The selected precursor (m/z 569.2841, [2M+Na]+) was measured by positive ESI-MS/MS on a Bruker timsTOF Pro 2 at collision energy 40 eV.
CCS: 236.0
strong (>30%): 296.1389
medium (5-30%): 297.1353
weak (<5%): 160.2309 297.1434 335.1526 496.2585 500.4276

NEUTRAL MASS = 273.1477
FORMULA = C15H19N3O2
